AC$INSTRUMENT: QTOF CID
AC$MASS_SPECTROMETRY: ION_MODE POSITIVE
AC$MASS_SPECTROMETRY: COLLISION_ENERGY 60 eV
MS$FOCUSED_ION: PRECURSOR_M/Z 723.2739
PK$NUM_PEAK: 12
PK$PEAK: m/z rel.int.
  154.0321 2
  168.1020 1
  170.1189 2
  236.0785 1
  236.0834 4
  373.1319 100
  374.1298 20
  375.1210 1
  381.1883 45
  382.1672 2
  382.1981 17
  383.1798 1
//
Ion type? [2M+Na]+. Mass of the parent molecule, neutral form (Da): 350.1413. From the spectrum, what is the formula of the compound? C16H22N4O3S. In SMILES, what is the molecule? o1c(C(C)C)nnc1C1COCCN1C(=O)c1cnc(C(C)C)s1.
